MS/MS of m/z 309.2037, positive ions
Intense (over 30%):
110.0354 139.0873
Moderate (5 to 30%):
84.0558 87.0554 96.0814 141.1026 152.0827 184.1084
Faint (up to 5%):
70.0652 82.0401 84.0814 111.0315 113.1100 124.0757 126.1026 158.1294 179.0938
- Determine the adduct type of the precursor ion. [M+H]+
- Assigned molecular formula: C14H24N6O2
- Annotate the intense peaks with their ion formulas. 141.1026 C7H13N2O+, 139.0873 C7H11N2O+, 110.0354 C4H4N3O+, 96.0814 C6H10N+, 84.0558 C3H6N3+
- Double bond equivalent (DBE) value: 6
- Which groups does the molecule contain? amide, tertiary amine, urea, piperidine, pyrazole
- Identify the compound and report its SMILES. CC(C)n1nccc1NC(=O)NC1CCN(CC(N)=O)CC1
- Common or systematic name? 2-[4-({[1-(propan-2-yl)-1H-pyrazol-5-yl]carbamoyl}amino)piperidin-1-yl]acetamide
- Instrument: Bruker timsTOF Pro 2
- Which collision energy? 40 eV
- CCS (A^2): 177.0
